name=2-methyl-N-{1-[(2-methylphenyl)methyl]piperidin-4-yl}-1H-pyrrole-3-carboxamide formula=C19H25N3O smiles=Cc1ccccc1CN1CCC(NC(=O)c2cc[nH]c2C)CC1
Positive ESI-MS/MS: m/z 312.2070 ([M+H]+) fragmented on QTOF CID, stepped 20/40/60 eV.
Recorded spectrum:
{"mass": [108.0447,312.2075,105.0702,205.1704,188.1438,77.0386,80.0494,79.0543,103.0542], "ab": [100,55,42,19,10,5,5,4,3]}
